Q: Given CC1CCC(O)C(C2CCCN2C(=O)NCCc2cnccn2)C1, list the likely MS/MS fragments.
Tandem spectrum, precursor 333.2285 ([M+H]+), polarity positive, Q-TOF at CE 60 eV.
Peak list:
> 107.0612|100 = C6H7N2+
> 166.1595|33 = C11H20N+
> 79.0552|29 = C6H7+
> 114.0558|27
> 70.0663|26 = C4H8N+
> 91.0549|26 = C7H7+
> 93.0707|25 = C7H9+
> 95.0862|25 = C7H11+
Collision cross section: 181.4
